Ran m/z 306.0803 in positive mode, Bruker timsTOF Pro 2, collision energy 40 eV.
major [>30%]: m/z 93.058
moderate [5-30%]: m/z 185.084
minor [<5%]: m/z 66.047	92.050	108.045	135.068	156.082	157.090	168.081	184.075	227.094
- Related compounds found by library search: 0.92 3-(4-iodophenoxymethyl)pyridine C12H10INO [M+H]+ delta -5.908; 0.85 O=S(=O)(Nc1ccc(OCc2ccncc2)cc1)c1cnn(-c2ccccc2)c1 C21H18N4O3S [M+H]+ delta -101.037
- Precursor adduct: [M+H]+
- What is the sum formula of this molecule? C15H15NO4S
- Annotate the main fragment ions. 185.084 C12H11NO+; 93.058 C6H7N+
- Elucidated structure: CC(=O)Nc1ccc(Oc2ccc(S(C)(=O)=O)cc2)cc1
